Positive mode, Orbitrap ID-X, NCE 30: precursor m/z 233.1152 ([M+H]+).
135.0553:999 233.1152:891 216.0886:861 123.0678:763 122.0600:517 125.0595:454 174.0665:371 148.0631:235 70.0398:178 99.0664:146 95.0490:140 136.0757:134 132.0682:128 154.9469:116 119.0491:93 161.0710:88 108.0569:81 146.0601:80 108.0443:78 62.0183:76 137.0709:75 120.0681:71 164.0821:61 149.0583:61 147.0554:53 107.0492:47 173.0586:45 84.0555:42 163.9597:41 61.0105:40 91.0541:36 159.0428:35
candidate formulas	C12H15F3O (+1.8 ppm), C10H12N6O (+2.9 ppm), C8H17N4O2P (-4.3 ppm), C10H20N2S2 (+4.9 ppm); 6 CHNOPSFCl formulas within 5 ppm
formula	C10H12N6O
fragments	216.0886 C10H10N5O+, 135.0553 C7H7N2O+, 99.0664 C3H7N4+
neutral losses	H3N (ammonia) to 216.0886
groups	methoxy; benzene ring; pyrazole
smiles	COc1ccc(N=Nc2c(N)n[nH]c2N)cc1
